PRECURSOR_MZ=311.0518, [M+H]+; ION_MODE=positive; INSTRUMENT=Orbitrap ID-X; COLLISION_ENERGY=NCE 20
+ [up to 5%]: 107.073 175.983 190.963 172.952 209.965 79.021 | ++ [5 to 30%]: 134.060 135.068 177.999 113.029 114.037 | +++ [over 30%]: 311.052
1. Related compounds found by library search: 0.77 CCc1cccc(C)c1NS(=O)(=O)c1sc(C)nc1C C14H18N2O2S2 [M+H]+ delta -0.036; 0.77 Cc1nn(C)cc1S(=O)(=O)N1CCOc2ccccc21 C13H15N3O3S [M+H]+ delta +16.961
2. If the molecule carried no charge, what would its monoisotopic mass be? 310.0446
3. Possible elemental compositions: C13H14N2O3S2 (-0.2 ppm), C10H10ClF3N4O2 (+0.3 ppm), C11H14ClF2N2O2P (-1.4 ppm), C10H15FN2O4S2 (-3.9 ppm); 42 CHNOPSFCl formulas within 5 ppm
4. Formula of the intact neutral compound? C13H14N2O3S2
5. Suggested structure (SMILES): Cc1nc(C)c(S(=O)(=O)Nc2ccc3c(c2)COC3)s1
6. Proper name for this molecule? N-(1,3-dihydro-2-benzofuran-5-yl)-2,4-dimethyl-1,3-thiazole-5-sulfonamide
